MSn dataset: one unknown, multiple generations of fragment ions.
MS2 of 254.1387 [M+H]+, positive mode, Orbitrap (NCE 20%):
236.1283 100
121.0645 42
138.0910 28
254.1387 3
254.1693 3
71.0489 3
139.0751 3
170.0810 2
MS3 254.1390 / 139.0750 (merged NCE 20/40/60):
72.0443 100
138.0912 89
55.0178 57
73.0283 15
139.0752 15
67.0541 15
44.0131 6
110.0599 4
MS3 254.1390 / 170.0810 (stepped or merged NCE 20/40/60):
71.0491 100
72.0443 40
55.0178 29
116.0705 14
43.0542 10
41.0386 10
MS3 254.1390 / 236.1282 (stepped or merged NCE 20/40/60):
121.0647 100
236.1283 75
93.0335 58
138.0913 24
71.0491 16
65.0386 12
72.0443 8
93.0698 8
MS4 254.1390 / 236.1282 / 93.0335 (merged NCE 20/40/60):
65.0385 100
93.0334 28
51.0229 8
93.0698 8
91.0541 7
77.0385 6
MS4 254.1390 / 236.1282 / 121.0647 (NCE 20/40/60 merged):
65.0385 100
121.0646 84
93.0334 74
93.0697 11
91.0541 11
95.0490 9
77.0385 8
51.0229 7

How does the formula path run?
C13H20NO4+, minus C5H9NO2 gives C8H11O2+
C13H20NO4+, minus C5H8O gives C8H12NO3+
C13H20NO4+, minus H2O gives C13H18NO3+, minus C7H13NO2 gives C6H5O+
C13H20NO4+, minus H2O gives C13H18NO3+, minus C5H9NO2 gives C8H9O+
formula	C13H19NO4
smiles	O=C(NC1C2CCC(C2)C1C(=O)O)C1CCCO1
